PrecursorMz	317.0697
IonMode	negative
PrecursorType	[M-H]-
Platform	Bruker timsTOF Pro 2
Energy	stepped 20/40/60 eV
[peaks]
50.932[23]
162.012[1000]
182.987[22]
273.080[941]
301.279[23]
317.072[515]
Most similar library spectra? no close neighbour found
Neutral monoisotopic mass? 318.0771
Top-ranked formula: C16H15ClN2O3
Annotate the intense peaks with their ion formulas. 273.080 C15H14ClN2O-, 162.012 C9H5ClN-
Please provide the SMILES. O=C(O)C1CCCN(C(=O)c2cc(Cl)cc3cccnc23)C1
